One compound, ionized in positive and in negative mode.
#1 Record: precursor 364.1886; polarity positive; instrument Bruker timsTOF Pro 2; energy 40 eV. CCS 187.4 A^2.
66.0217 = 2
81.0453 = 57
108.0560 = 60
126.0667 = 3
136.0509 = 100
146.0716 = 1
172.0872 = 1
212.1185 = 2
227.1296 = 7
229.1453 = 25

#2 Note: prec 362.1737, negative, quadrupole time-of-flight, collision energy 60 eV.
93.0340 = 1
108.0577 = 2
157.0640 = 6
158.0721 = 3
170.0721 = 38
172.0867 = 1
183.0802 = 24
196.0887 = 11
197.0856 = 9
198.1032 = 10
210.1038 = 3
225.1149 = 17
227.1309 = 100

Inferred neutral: 363.1813 from 364.1886 as [M+H]+, 363.1810 from 362.1737 as [M-H]-
- What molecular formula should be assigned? C19H21N7O
- What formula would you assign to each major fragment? from the [M+H]+ precursor, 229.1453 C13H17N4+, 227.1296 C13H15N4+, 136.0509 C6H6N3O+, 108.0560 C5H6N3+, 81.0453 C4H5N2+
- Tentative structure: CNc1cnc(C(=O)N2CCC(c3nc(-c4ccccc4)n[nH]3)CC2)cn1
